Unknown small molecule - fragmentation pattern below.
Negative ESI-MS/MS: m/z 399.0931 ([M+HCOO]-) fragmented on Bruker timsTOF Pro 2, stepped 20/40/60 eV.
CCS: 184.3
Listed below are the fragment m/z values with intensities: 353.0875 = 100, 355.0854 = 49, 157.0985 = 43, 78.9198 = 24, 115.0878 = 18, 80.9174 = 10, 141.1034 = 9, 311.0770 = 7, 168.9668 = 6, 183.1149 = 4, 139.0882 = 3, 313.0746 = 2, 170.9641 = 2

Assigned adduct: [M+HCOO]-. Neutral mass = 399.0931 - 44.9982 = 354.0949 Da.
Elemental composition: C16H23BrN2O2, +1.7 ppm, RDBE 6.
Top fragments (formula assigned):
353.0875 C16H22BrN2O2-, loss of formic acid from the adduct (CH2O2)
311.0770 C14H20BrN2O-, loss of C3H4O3
183.1149 C9H15N2O2-, loss of C8H9BrO2
168.9668 C7H6Br-, loss of C10H18N2O4
157.0985 C7H13N2O2-, loss of C10H11BrO2
141.1034 C7H13N2O-, loss of C10H11BrO3
115.0878 C5H11N2O-, loss of C12H13BrO3
78.9198 Br-, loss of C17H24N2O4; bromide
Bond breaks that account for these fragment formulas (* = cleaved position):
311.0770 *NC(C(=O)NC(C)Cc1ccc(Br)cc1)C(C)C
183.1149 *C(C)NC(=O)C(NC(C)=O)C(C)C
168.9668 *Cc1ccc(Br)cc1
157.0985 *NC(=O)C(NC(C)=O)C(C)C
Record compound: N-[1-(4-bromophenyl)propan-2-yl]-2-acetamido-3-methylbutanamide [C16H23BrN2O2] C(C)(C)C(NC(C)=O)C(=O)NC(C)Cc1ccc(Br)cc1
